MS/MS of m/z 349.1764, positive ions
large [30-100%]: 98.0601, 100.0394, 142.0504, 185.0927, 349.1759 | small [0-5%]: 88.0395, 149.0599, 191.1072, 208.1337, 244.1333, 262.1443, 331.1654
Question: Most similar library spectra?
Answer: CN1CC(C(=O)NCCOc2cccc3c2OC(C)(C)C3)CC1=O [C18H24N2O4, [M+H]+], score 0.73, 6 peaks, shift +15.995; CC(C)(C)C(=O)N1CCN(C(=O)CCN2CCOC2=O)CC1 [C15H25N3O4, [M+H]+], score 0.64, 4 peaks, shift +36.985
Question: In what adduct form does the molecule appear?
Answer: [M+H]+
Question: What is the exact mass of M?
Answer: 348.1685
Question: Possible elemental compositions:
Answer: C18H24N2O5 (+1.7 ppm), C16H21FN6O2 (-5.4 ppm), C8H26Cl2N10O (+6.6 ppm), C10H27Cl2FN8 (-8.2 ppm); 54 CHNOPSFCl formulas within 10 ppm
Question: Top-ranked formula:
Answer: C18H24N2O5
Question: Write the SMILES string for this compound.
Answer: C1(C)(C)Cc2cccc(OCCNC(=O)CCN3CCOC3=O)c2O1
Question: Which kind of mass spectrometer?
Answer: Bruker timsTOF Pro 2
Question: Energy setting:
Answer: stepped 20/40/60 eV
Question: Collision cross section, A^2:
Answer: 184.3
